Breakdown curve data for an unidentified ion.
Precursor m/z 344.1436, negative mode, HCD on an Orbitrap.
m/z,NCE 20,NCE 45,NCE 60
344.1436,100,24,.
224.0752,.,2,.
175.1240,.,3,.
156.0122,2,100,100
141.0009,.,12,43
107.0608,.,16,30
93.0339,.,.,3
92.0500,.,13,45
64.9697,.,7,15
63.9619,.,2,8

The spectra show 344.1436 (C18H22N3O2S-) as the strongest signal at low energy, with 156.0122 (C6H6NO2S-) taking its place at high energy.
1. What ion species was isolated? [M-H]-
2. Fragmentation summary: 156.0122 C6H6NO2S-; 141.0009 C6H5O2S-; 107.0608 C6H7N2-; 92.0500 C6H6N-; 64.9697 HO2S-
3. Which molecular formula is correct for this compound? C18H23N3O2S
4. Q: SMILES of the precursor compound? Cc1cc(N2CCC(CNS(=O)(=O)c3ccccc3)CC2)ccn1
